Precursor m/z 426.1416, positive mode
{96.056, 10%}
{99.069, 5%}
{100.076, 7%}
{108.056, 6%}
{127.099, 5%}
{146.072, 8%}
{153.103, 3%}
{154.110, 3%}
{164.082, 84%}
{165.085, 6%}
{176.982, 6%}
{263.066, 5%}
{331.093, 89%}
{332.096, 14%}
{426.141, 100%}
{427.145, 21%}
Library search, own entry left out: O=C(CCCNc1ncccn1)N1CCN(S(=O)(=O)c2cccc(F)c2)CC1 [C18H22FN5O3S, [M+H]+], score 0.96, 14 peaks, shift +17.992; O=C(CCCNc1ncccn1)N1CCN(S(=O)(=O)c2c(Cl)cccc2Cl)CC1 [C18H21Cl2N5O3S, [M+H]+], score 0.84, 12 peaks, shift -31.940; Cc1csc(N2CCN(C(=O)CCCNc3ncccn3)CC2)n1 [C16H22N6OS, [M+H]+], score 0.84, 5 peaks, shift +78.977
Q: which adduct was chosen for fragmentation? [M+H]+
So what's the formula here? C18H21F2N5O3S
Fragment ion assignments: 331.093 C14H17F2N2O3S+; 263.066 C10H13F2N2O2S+; 176.982 C6H3F2O2S+; 100.076 C5H10NO+
Can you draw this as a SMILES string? O=C(CCCNc1ncccn1)N1CCN(S(=O)(=O)c2ccc(F)cc2F)CC1
MS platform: Bruker timsTOF Pro 2
Which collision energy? stepped 20/40/60 eV
CCS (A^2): 189.4
